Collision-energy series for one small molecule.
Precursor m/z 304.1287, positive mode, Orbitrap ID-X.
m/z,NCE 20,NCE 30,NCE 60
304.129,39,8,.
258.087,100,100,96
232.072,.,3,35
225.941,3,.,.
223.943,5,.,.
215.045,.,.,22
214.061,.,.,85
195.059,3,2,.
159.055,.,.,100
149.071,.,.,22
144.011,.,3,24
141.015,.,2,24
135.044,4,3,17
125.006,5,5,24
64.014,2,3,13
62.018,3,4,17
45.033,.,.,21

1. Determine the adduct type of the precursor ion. [M+H]+
2. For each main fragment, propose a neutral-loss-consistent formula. 258.087 C13H12N3O3+; 232.072 C11H10N3O3+; 215.045 C11H7N2O3+; 214.061 C11H8N3O2+; 45.033 C2H5O+
3. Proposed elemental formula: C15H17N3O4
4. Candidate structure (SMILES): CCOCCn1cnc2c(oc3nc(OC)cc(C)c32)c1=O
